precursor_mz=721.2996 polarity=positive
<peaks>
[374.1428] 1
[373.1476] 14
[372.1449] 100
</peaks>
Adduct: [2M+Na]+
Formula: C18H24ClN3O2
Fragments: 372.1449 C18H24ClN3NaO2+
Instrument: Bruker timsTOF Pro 2
Collision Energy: 20/40/60 eV combined
Ccs: 260.2
